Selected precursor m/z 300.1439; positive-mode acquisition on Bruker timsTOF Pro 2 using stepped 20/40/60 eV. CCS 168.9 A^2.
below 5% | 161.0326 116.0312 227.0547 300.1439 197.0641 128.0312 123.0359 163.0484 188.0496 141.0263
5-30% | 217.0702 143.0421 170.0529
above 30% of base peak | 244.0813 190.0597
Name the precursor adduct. [M+H]+. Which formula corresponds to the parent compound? C13H16F3N5. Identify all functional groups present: aniline nitrogen, pyrazole, pyrimidine, trifluoromethyl. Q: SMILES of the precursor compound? Cc1cc(C(F)(F)F)nc(Nc2cnn(C(C)(C)C)c2)n1.
